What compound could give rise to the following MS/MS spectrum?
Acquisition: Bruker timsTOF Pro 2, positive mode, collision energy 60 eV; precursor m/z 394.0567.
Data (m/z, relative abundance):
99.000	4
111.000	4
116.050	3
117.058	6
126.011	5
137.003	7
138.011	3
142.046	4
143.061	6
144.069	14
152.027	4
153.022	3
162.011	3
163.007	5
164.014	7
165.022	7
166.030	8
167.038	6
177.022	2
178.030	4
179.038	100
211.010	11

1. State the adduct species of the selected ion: [M+H]+
2. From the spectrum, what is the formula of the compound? C16H16ClN5OS2
3. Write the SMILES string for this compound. C1CC1N(C(C)=O)c1nnc(SCc2nc3cc(Cl)ccc3n2C)s1
